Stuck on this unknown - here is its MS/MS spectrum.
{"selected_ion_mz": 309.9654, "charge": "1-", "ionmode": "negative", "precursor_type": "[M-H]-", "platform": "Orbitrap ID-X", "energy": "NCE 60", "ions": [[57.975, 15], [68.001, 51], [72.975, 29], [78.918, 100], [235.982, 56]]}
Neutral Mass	310.9728
Precursor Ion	C11H9BrN3OS-
Fragments	235.982 C9H7BrN3-; 78.918 Br-; 72.975 C2HOS-; 68.001 C2N2O-; 57.975 CNS-
Diagnostic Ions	78.918 = bromide
Formula	C11H10BrN3OS
Groups	thioether, benzene ring, aryl bromide
Smiles	CC(=NNC1=NC(=O)CS1)c1ccc(Br)cc1
